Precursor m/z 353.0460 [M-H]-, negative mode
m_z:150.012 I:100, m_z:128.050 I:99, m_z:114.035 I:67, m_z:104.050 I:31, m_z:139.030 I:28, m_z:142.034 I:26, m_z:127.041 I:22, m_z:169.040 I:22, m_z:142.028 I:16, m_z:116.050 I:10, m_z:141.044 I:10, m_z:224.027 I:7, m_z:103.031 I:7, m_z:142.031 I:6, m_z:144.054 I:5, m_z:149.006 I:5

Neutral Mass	354.0520
Formula	C17H11ClN4O3
Precursor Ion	C17H10ClN4O3-
Fragments	142.031 C9H4NO-, 116.050 C8H6N-, 114.035 C8H4N-, 104.050 C7H6N-
Smiles	O=C(Nc1ccc2c(c1)C(=O)OC2)c1cn(-c2cccc(Cl)c2)nn1
Instrument	Bruker timsTOF Pro 2
Collision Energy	60 eV
Ccs	187.0
